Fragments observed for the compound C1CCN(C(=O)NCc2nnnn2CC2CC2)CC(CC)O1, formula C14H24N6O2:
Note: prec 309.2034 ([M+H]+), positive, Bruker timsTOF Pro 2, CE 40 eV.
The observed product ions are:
{"msms": [[73.0661, 8], [77.0392, 3], [79.0550, 5], [84.0452, 59], [84.0812, 6], [86.0611, 7], [86.0973, 29], [100.0760, 14], [110.0972, 5], [112.1126, 11], [126.0421, 4], [128.1074, 18], [130.1235, 100], [156.1025, 11], [173.1297, 3], [180.0893, 8], [185.1290, 4]]}
Collision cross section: 171.4
